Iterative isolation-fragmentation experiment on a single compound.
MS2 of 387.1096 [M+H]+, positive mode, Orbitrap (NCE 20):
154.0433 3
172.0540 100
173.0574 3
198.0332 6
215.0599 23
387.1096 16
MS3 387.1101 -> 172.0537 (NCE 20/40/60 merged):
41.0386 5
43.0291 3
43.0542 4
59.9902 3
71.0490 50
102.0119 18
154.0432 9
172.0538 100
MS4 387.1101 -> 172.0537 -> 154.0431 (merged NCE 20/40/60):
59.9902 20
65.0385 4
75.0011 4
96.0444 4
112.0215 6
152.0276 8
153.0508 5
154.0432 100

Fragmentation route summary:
C16H18F3N4O2S+ -(C10H8F3NO)-> C6H10N3OS+ -(H2O)-> C6H8N3S+
formula: C16H17F3N4O2S
smiles: CC(NC(=O)Nc1nnc(C2CCCO2)s1)c1cccc(C(F)(F)F)c1
